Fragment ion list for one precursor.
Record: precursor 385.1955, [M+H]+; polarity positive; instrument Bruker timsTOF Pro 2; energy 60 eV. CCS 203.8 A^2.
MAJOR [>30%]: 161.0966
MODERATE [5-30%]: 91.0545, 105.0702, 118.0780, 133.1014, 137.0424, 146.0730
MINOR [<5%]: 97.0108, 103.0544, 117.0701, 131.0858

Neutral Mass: 384.1871
Precursor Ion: C22H29N2O2S+
Fragments: 161.0966 C11H13O+; 146.0730 C10H10O+; 137.0424 C8H9S+; 133.1014 C10H13+; 118.0780 C9H10+
Formula: C22H28N2O2S
Rdbe: 10
Groups: amide; benzene ring; pyrrolidine; thiophene
Name: 4-tert-butyl-N-{3-oxo-3-[2-(thiophen-2-yl)pyrrolidin-1-yl]propyl}benzamide
Smiles: c1csc(C2CCCN2C(=O)CCNC(=O)c2ccc(C(C)(C)C)cc2)c1
